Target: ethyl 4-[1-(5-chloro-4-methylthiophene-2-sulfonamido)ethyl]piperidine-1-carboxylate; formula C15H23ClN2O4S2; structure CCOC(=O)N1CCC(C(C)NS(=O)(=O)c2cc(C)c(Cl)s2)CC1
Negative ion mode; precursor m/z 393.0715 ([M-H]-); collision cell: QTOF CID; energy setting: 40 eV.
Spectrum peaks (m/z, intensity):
96.003 | 0.25 (C5H4S-); 130.973 | 0.75 (C5H4ClS-); 137.030 | 0.11; 151.088 | 0.33 (C8H11N2O-); 159.966 | 0.17; 194.934 | 0.15 (C5H4ClO2S2-); 207.094 | 0.09; 209.946 | 0.13 (C5H5ClNO2S2-); 213.069 | 0.10; 221.111 | 0.16; 278.108 | 0.15; 279.117 | 0.19; 285.091 | 0.28; 293.132 | 0.09; 321.050 | 0.71 (C12H18ClN2O2S2-); 393.070 | 1.00 (C15H22ClN2O4S2-)
Collision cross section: 193.1
